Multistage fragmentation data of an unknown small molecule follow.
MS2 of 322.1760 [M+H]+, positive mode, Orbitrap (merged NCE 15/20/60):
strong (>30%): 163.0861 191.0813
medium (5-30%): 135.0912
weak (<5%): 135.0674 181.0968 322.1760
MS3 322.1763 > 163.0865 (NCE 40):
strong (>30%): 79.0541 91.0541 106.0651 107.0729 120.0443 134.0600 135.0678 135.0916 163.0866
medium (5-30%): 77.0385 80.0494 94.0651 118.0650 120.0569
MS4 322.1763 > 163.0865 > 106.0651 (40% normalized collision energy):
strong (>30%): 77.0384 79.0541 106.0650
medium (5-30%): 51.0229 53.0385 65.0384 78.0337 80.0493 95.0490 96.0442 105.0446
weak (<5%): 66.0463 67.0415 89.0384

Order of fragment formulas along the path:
C16H24N3O4+ -(C7H13NO3)-> C9H11N2O+ -(C2H3NO)-> C7H8N+
1. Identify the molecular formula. C16H23N3O4
2. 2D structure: C1CCc2cc(=O)n(CC(=O)NC(CC(C)C)C(=O)O)nc2C1
